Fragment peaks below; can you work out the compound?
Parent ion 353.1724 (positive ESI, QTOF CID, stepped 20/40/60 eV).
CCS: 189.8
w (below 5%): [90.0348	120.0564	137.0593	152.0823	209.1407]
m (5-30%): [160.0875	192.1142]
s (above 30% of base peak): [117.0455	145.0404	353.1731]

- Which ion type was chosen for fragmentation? [M+H]+
- Neutral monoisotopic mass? 352.1648
- Assign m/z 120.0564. C6H6N3+
- What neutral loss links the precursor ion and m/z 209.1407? C8H4N2O
- Give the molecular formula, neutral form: C18H20N6O2
- What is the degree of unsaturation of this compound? 12
- Predicted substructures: amide, methoxy, pyridine, pyrrolidine, pyrimidine
- Please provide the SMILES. COC1CC(CNC(=O)c2cnc3[nH]ccc3c2)N(c2ccncn2)C1
